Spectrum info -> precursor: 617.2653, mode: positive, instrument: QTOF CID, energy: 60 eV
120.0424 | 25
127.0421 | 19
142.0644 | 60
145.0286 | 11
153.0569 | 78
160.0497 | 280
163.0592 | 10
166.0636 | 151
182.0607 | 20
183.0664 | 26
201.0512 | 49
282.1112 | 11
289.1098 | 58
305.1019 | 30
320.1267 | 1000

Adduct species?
[2M+Na]+
What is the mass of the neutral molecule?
297.1376
Composition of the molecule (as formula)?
C15H20FNO4
Degrees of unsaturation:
6
Which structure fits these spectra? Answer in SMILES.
COc1cc(C)ccc1OCC(=O)N1CC(F)CC1CO
